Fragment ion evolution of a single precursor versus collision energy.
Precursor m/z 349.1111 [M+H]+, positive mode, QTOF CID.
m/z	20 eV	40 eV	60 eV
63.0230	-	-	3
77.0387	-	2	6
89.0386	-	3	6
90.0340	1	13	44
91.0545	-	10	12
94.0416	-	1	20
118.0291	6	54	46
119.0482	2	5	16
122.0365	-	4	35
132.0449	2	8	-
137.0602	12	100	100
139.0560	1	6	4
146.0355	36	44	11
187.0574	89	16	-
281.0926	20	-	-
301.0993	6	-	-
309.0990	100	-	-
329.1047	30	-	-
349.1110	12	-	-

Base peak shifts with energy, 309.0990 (C16H13N4O3+) first, then 137.0602 (C8H9O2+) at the top of the ramp.
Fragments: 329.1047 C16H14FN4O3+; 309.0990 C16H13N4O3+; 187.0574 C9H9F2O2+; 146.0355 C7H4N3O+; 137.0602 C8H9O2+; 119.0482 C8H7O+; 91.0545 C7H7+
Formula: C16H14F2N4O3
Smiles: COc1cc(CNC(=O)c2ccc3[nH]nnc3c2)ccc1OC(F)F
